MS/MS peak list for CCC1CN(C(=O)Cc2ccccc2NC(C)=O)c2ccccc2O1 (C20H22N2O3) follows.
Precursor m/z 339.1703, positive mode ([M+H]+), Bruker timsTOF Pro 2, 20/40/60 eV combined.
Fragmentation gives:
<peaks>
79.055; 2%
106.066; 12%
134.061; 100%
164.107; 6%
176.071; 3%
</peaks>
Collision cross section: 179.6
